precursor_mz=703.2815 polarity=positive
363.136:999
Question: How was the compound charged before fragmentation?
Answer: [2M+Na]+
Question: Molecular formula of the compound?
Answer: C14H18F2N6O2
Question: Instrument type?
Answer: Bruker timsTOF Pro 2
Question: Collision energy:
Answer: 20 eV
Question: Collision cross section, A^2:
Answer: 265.8
